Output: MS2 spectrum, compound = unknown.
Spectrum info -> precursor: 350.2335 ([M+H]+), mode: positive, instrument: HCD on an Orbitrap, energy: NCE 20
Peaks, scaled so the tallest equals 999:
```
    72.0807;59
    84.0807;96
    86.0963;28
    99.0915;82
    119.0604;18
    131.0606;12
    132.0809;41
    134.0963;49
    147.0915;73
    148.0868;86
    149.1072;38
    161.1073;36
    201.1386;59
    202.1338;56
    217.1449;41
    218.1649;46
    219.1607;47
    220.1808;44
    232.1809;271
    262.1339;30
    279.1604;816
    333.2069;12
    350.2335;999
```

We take [M+H]+, so the intact neutral weighs 350.2335 - 1.0073 = 349.2262 Da.
Candidate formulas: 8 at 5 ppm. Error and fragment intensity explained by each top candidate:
C17H32FNO5 -0.7 ppm, 50%
C13H31N7O2S +0.7 ppm, 55%
C21H27N5 -1.2 ppm, 100%
C18H36FNS2 -3.1 ppm, 50%
C18H28FN5O -4.5 ppm, 58%
Fragments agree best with C21H27N5, which has 11 rings plus double bonds and a -1.2 ppm error.
The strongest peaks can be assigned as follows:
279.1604 C17H19N4+, loss of C4H9N
232.1809 C14H22N3+, loss of C7H6N2
202.1338 C12H16N3+, loss of C9H12N2
201.1386 C13H17N2+, loss of C8H11N3
148.0868 C8H10N3+, loss of C13H18N2
147.0915 C9H11N2+, loss of C12H17N3
99.0915 C5H11N2+, loss of C16H17N3
84.0807 C5H10N+, loss of C16H18N4
72.0807 C4H10N+, loss of C17H18N4
Portions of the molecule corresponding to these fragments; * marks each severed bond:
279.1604 *N(Cc1nc2ccccc2[nH]1)C1CCCc2cccnc21
232.1809 *CN(CCCCN)C1CCCc2cccnc21
202.1338 *CCCCN(*)Cc1nc2ccccc2[nH]1
148.0868 *N(*)Cc1nc2ccccc2[nH]1
Match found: C21H27N5 / NCCCCN(Cc1nc2ccccc2[nH]1)C1CCCc2cccnc21
